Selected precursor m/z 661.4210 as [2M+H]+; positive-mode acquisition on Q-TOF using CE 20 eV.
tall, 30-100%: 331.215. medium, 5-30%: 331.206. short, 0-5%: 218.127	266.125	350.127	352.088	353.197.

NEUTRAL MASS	330.2056
FORMULA	C18H26N4O2
